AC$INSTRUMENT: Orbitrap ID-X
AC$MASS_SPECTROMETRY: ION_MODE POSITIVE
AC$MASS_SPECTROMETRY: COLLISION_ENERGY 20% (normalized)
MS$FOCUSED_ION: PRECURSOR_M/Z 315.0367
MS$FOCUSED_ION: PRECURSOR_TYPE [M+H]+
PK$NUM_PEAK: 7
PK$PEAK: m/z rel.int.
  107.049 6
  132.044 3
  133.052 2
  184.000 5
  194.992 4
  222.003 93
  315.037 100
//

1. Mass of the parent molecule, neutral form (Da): 314.0296
2. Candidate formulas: C11H6ClF3N6 (-0.1 ppm), C14H10N4OS2 (-0.6 ppm), C19H4F2N2O (+0.8 ppm), C13H9ClF6 (-0.9 ppm), C8H7ClF4N6O (-3.7 ppm); 46 CHNOPSFCl formulas within 5 ppm
3. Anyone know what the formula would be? C14H10N4OS2
4. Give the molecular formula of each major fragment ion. 222.003 C8H6N4S2+, 107.049 C7H7O+
5. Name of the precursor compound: 6-(phenoxymethyl)-3-(thiophen-2-yl)[1,2,4]triazolo[3,4-b][1,3,4]thiadiazole
6. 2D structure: c1ccc(OCc2nn3c(-c4cccs4)nnc3s2)cc1
